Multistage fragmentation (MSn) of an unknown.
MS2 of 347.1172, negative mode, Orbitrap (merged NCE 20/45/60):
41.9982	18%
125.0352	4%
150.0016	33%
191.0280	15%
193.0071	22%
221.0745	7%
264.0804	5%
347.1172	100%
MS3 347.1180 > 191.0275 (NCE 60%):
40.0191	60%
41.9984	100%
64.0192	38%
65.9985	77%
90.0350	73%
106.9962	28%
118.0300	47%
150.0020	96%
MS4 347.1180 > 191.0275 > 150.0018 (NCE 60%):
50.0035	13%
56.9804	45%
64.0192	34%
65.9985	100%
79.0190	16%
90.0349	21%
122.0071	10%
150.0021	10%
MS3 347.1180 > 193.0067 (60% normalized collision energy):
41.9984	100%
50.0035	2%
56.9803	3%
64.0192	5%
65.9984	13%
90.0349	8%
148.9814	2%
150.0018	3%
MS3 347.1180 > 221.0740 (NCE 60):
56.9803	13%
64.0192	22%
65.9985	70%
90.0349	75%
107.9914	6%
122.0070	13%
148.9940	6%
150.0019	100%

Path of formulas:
C16H19N4O3S- -(C7H12N2O2)-> C9H7N2OS- -(C2H3N)-> C7H4NOS-
C16H19N4O3S- -(C8H14N2O)-> C8H5N2O2S-
C16H19N4O3S- -(C5H6N2O2)-> C11H13N2OS-
1. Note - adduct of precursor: [M-H]-
2. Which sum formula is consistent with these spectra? C16H20N4O3S
3. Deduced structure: Cc1cc(C(=O)Nc2sc3c(c2C(N)=O)CCN(C(C)C)C3)no1
